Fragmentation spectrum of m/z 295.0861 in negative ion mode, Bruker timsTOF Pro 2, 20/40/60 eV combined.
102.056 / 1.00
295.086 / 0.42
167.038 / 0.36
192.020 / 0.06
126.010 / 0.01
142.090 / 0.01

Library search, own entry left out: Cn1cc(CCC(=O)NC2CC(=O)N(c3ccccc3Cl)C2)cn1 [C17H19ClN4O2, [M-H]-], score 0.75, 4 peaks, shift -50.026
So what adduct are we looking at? [M-H]-
Formula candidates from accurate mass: C10H18FN2O5P (-1.2 ppm), C14H17ClN2O3 (+2.0 ppm), C10H18F2N4S2 (-2.4 ppm), C11H17FO8 (+8.9 ppm); 41 CHNOPSFCl formulas within 10 ppm
Q: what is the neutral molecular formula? C14H17ClN2O3
For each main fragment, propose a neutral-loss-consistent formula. 192.020 C10H7ClNO-, 167.038 C8H8ClN2-, 102.056 C4H8NO2-
Annotation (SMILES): CC(C)(O)C(=O)NC1CC(=O)N(c2ccccc2Cl)C1
